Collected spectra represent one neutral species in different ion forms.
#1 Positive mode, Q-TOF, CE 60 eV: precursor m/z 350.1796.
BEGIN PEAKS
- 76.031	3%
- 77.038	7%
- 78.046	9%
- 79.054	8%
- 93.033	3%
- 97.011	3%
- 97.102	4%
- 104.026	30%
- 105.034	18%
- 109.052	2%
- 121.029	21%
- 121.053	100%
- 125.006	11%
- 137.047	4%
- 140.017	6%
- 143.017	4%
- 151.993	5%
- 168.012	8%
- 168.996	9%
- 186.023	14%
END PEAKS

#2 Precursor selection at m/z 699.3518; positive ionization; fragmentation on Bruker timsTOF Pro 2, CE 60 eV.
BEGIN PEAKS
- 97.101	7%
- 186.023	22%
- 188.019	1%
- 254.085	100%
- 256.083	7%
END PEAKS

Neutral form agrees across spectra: 349.1723 from 350.1796 as [M+H]+; 349.1723 from 699.3518 as [2M+H]+.
Question: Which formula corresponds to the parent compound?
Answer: C19H27NO3S
Question: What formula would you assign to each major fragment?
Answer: from the [M+H]+ precursor, 186.023 C7H8NO3S+; 125.006 C6H5OS+; 121.053 C7H7NO+; 105.034 C7H5O+; 104.026 C7H4O+
Question: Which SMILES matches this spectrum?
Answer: CC1(NC(=O)c2ccc(S(=O)(=O)C3CCCC3)cc2)CCCCC1
